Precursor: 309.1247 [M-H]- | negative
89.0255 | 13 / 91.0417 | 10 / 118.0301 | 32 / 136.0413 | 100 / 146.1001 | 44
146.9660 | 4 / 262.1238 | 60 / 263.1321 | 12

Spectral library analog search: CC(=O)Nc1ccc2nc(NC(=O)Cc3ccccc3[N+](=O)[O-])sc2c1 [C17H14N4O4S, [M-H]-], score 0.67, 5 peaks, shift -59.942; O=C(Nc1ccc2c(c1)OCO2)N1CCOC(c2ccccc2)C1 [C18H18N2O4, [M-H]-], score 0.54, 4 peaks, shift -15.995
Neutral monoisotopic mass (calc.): 310.1317
Based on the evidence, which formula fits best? C18H18N2O3
Determine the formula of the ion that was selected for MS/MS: C18H17N2O3-
Enter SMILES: O=C(Cc1ccccc1[N+](=O)[O-])Nc1cccc2c1CCCC2
State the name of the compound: 2-(2-nitrophenyl)-N-(5,6,7,8-tetrahydronaphthalen-1-yl)acetamide
MS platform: Bruker timsTOF Pro 2
CE: 40 eV
Collision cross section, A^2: 181.0
